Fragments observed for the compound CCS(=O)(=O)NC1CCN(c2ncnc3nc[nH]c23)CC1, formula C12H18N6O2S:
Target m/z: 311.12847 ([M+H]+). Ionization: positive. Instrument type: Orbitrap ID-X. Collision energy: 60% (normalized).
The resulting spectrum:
> 148.06137 : 1000
> 174.07722 : 495
> 162.07709 : 279
> 149.06919 : 180
> 172.06150 : 136
> 202.10852 : 126
> 189.08804 : 125
> 136.06140 : 99
> 121.05048 : 80
> 120.04270 : 66
> 160.06142 : 65
> 119.03492 : 65
> 147.06617 : 64
> 135.05357 : 63
> 56.04922 : 61
> 135.06615 : 42
> 67.05389 : 39
> 159.06615 : 33
> 190.10843 : 33
> 175.08496 : 31
